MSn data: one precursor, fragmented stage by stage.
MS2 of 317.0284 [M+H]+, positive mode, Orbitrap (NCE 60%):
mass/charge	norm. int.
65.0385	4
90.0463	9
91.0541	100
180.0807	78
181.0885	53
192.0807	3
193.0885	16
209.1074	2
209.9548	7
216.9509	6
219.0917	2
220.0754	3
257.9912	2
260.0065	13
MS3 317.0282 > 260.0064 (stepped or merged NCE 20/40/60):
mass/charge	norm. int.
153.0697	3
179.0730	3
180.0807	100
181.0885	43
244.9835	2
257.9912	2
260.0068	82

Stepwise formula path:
C15H14BrN2O+ -(C2H3NO)-> C13H11BrN+
Give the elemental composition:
C15H13BrN2O
What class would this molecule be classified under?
Organic acids and derivatives > Carboxylic acids and derivatives > Amino acids, peptides, and analogues
What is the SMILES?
c1cc2c(cc1Br)C(c1ccccc1)NCC(=O)N2
